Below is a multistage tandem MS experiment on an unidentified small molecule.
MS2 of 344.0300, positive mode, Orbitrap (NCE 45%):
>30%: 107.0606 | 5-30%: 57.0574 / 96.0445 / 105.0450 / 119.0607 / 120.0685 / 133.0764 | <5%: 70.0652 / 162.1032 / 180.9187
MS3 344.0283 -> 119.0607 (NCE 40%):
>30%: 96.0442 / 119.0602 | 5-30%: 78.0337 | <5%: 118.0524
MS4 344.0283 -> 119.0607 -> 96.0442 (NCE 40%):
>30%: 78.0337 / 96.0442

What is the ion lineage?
C13H15ClN3O2S2+ -(C6H8ClNO2S2)-> C7H7N2+
ADDUCT: [M+H]+
FORMULA: C13H14ClN3O2S2
SMILES: O=S(=O)(c1ccc(Cl)s1)N(C)C1CN(c2ccccn2)C1
